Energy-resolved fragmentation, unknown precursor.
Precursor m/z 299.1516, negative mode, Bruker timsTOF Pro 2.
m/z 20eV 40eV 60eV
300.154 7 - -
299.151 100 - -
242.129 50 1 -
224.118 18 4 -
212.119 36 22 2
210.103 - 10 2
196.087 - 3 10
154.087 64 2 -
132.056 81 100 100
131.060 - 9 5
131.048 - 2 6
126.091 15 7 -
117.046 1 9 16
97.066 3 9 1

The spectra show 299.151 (C16H19N4O2-) as the strongest signal at low energy, with 132.056 (C7H6N3-) taking its place at high energy.
1. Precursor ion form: [M-H]-
2. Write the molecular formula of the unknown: C16H20N4O2
3. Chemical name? 2-(5-cyano-2-methylpyridin-4-yl)-N-methyl-octahydropyrano[3,4-c]pyrrole-7a-carboxamide
4. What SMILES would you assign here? CNC(=O)C12CCOCC1CN(c1cc(C)ncc1C#N)C2
